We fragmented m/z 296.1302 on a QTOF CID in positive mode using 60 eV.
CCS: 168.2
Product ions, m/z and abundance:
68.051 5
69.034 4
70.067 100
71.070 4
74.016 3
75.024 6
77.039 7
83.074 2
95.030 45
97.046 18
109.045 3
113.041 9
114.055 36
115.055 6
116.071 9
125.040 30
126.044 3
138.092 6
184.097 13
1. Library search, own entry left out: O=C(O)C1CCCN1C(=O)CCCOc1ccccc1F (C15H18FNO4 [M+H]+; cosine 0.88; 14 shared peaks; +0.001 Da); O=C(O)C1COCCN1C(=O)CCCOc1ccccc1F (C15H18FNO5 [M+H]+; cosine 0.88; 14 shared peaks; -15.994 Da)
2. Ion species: [M+H]+
3. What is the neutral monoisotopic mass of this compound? 295.1220
4. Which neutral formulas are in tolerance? C15H18FNO4 (+3.2 ppm), C10H19ClFN5O2 (+6.1 ppm), C9H19FN5O3P (+6.7 ppm), C12H22FNO4S (-8.2 ppm); 26 CHNOPSFCl formulas within 10 ppm
5. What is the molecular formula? C15H18FNO4
6. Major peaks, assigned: 114.055 C5H8NO2+; 95.030 C6H4F+; 70.067 C4H8N+
7. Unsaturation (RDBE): 7
8. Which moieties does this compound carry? carboxylic acid; amide; benzene ring; pyrrolidine; aryl fluoride
9. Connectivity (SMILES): O=C(O)C1CCCN1C(=O)CCCOc1cccc(F)c1
